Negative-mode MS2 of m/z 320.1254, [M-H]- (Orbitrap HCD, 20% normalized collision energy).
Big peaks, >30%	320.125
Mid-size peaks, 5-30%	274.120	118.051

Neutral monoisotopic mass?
321.1325
Possible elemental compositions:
C15H19N3O5 (+0.6 ppm), C15H25ClFNOS (-0.8 ppm), C8H16F5N7O (-3.0 ppm); 21 CHNOPSFCl formulas within 5 ppm
Elemental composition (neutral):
C15H19N3O5
Losses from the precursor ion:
CH2O2 (formic acid (or H2O + CO)) to 274.120
Contained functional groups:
carboxylic acid, amide, alcohol, benzene ring, imidazole
Proposed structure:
CC(O)(CNC(=O)CCCc1ccc2[nH]c(=O)[nH]c2c1)C(=O)O
